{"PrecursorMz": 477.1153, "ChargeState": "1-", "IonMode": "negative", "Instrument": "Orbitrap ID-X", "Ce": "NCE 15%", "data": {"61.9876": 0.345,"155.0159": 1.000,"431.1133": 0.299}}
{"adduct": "[M+HCOO]-", "neutral_mass": "432.1177", "formula": "C21H24N2O4S2"}
